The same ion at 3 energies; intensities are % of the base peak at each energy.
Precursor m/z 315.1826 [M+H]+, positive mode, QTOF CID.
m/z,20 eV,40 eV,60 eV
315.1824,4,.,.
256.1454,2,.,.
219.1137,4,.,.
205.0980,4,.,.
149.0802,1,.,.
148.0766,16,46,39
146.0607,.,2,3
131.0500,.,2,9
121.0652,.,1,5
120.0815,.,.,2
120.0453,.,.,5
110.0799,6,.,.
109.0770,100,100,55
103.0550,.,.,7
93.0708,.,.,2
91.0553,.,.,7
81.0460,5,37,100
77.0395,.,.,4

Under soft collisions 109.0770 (C6H9N2+) leads; under hard collisions 81.0460 (C4H5N2+) leads.
Q: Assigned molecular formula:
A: C17H22N4O2
Q: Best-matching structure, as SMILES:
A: CCn1cc(CN(C)C(=O)C2NCCOc3ccccc32)cn1
